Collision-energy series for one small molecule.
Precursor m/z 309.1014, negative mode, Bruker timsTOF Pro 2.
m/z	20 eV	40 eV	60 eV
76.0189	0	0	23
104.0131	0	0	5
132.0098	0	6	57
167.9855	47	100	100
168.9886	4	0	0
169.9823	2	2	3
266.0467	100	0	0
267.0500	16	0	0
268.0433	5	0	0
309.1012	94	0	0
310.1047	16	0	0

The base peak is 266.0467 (C12H11ClN2O3-) when the collision energy is low and 167.9855 (C7H3ClNO2-) when it is high.
How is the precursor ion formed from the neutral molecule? [M-H]-
Interpreted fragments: 266.0467 C12H11ClN2O3-; 167.9855 C7H3ClNO2-; 132.0098 C7H2NO2-; 76.0189 C5H2N-
What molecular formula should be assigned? C15H19ClN2O3
Compound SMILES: CC(C)Oc1ccc(NC(=O)C2CCCC(=O)N2)c(Cl)c1
Compound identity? (2R)-N-[2-chloro-4-(propan-2-yloxy)phenyl]-6-oxopiperidine-2-carboxamide
